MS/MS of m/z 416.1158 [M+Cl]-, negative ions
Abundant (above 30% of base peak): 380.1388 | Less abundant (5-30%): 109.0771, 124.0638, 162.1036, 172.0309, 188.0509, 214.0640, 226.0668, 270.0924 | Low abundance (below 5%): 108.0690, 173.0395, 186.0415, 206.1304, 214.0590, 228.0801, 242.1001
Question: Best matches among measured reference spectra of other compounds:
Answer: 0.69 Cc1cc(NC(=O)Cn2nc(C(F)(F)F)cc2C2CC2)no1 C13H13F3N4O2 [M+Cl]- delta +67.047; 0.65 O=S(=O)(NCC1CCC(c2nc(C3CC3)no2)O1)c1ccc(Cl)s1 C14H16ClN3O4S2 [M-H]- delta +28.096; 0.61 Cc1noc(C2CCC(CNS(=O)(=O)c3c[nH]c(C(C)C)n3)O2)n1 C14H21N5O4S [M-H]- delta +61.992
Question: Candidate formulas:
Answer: C16H23N5O4S (-1.8 ppm), C16H21ClFN7O (-4.2 ppm), C16H28FNO4S2 (+5.3 ppm), C18H27Cl2F2NO (+6.9 ppm), C14H20ClN9O2 (+9.3 ppm); 96 CHNOPSFCl formulas within 10 ppm
Question: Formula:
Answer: C16H23N5O4S
Question: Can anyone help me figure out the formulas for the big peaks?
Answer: 380.1388 C16H22N5O4S-; 270.0924 C11H16N3O3S-; 162.1036 C9H12N3-; 109.0771 C6H9N2-
Question: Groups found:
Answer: sulfonamide; imidazole
Question: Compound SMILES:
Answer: c1(S(=O)(=O)NCC2CCC(c3nc(C4CC4)no3)O2)c[nH]c(C(C)C)n1
Question: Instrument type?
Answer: Bruker timsTOF Pro 2
Question: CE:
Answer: 40 eV
Question: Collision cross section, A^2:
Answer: 277.4
